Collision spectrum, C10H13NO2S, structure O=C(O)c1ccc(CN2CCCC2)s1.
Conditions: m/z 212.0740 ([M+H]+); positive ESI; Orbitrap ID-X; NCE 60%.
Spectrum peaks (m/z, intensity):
High (30-100%): 85.011, 97.011, 113.006, 141.001 | Mid (5-30%): 44.979, 53.038, 68.979, 70.065 | Low (0-5%): 94.995
